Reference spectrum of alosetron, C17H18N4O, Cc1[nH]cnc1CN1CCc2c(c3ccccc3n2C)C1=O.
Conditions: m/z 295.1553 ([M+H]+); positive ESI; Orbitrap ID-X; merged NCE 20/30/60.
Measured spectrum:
strong (>30%): 95.060 201.102
medium (5-30%): 146.097 158.097 173.108
weak (<5%): 54.034 143.073 144.081 172.076 213.103 295.156
